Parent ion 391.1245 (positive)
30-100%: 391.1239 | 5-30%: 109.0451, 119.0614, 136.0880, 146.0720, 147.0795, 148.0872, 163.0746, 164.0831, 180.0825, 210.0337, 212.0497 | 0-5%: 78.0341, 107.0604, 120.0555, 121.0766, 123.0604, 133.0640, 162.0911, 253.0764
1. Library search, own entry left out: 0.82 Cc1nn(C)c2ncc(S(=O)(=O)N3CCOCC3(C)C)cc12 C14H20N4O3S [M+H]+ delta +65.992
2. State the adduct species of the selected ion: [M+H]+
3. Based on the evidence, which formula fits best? C18H19FN4O3S
4. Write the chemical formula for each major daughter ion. 180.0825 C10H11FNO+; 148.0872 C8H10N3+; 147.0795 C10H11O+; 109.0451 C7H6F+
5. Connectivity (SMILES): Cc1nn(C)c2ncc(S(=O)(=O)N3CCOCC3c3cccc(F)c3)cc12
6. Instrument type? Bruker timsTOF Pro 2
7. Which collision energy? stepped 20/40/60 eV
8. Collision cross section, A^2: 181.7
